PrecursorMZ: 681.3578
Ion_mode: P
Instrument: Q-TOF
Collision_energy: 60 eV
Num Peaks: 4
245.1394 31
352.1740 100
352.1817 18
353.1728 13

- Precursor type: [2M+Na]+
- Empirical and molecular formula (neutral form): C17H23N5O2
- Exercise: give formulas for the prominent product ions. 352.1740 C17H23N5NaO2+; 245.1394 C13H17N4O+
- How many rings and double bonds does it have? 9
- Top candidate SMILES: Cc1cc[nH]c1C(=O)NCC1CCC(=O)N(C)C1c1cnn(C)c1
